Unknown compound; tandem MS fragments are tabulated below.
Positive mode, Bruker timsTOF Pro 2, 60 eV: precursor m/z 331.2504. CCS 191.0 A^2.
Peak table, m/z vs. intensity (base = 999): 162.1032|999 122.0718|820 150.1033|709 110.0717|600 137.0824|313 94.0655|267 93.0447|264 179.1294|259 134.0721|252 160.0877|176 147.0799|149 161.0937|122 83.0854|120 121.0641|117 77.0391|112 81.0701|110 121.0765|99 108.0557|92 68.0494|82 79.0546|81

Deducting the [M+H]+ adduct from the precursor gives 331.2504 - 1.0073 = 330.2431 Da.
With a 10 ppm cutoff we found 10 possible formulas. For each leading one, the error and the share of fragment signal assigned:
C17H35N2O2P -1.5 ppm, 36%
C19H30N4O +3.5 ppm, 98%
C12H27FN10 +8.2 ppm, 75%
Given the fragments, C19H30N4O is the most plausible formula (+3.5 ppm; RDBE 7).
Consistent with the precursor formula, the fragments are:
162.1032 C9H12N3+, loss of C10H19NO
150.1033 C8H12N3+, loss of C11H19NO
137.0824 C6H9N4+, loss of C13H22O
122.0718 C6H8N3+, loss of C13H23NO
110.0717 C5H8N3+, loss of C14H23NO
94.0655 C6H8N+, loss of C13H23N3O
93.0447 C5H5N2+, loss of C14H26N2O
Substructures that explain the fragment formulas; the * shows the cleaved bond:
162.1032 *Cc1nnc(C2CC2)n1C1CC1
150.1033 *c1nnc(C2CC2)n1C1CC1
It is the C19H30N4O compound drawn as CC1(C)CCC(CC(=O)NCc2nnc(C3CC3)n2C2CC2)CC1.
Alternative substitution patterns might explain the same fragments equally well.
